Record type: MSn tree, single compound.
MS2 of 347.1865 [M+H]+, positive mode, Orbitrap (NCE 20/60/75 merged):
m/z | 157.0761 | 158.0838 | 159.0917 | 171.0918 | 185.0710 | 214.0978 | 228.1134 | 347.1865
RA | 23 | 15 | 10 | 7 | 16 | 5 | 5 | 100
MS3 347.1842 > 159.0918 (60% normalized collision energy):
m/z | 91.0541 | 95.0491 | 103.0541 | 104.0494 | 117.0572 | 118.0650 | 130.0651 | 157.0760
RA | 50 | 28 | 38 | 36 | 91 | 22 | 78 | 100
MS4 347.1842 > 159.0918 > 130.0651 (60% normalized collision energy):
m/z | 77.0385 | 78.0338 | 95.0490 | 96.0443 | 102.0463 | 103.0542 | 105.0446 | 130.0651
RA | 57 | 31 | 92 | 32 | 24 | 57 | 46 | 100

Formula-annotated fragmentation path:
C21H23N4O+ -(C11H12N2O)-> C10H11N2+ -(CH3N)-> C9H8N+
Elemental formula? C21H22N4O. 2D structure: Cn1cc(-c2ccncc2)cc1C(=O)N1CCN(c2ccccc2)CC1.
